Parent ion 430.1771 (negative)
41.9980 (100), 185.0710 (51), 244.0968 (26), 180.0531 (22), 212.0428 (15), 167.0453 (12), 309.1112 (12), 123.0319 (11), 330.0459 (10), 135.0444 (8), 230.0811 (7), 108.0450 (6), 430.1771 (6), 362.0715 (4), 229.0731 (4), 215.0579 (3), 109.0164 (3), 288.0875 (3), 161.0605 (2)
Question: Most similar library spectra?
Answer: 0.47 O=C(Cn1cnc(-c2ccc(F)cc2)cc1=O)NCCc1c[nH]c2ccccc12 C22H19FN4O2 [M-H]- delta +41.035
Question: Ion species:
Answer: [M-H]-
Question: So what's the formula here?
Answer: C25H25N3O4
Question: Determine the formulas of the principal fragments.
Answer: 244.0968 C14H14NO3-, 185.0710 C11H9N2O-, 180.0531 C8H8N2O3-, 167.0453 C7H7N2O3-, 41.9980 CNO-
Question: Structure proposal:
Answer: COc1cccc(COc2cn(C)c(C(=O)NCCc3c[nH]c4ccccc34)cc2=O)c1
Question: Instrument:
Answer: Orbitrap ID-X
Question: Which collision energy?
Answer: 30% (normalized)
